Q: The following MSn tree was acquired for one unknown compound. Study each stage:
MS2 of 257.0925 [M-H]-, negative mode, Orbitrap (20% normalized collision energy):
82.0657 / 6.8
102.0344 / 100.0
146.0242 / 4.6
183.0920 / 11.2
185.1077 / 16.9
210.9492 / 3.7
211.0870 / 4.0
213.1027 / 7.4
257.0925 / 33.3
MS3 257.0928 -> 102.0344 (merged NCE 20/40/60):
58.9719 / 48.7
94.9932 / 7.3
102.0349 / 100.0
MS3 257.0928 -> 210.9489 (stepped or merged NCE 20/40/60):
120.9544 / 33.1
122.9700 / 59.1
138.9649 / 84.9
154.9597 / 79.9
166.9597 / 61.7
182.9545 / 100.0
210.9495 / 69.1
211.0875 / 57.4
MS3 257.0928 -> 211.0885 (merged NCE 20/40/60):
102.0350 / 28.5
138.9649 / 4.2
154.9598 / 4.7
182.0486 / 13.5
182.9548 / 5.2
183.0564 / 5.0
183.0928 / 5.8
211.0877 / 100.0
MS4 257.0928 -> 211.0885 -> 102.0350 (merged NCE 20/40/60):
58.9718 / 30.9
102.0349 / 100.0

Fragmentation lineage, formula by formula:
C14H13N2O3- -(C7H9NO3)-> C7H4N-
C14H13N2O3- -(CH2O2)-> C13H11N2O- -(C6H7NO)-> C7H4N-
What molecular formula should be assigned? C14H14N2O3
Structure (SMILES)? N#Cc1ccc(C(=O)N2CCCCC2C(=O)O)cc1
